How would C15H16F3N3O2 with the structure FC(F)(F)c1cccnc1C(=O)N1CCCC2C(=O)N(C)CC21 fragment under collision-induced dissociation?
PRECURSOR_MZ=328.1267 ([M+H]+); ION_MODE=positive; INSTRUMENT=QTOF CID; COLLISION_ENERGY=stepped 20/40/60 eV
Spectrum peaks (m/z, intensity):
mass:96.0450, intensity:49
mass:110.0606, intensity:61
mass:126.0157, intensity:113
mass:138.0921, intensity:197
mass:146.0220, intensity:1000
mass:174.0169, intensity:153
mass:229.0593, intensity:82
mass:328.1279, intensity:876
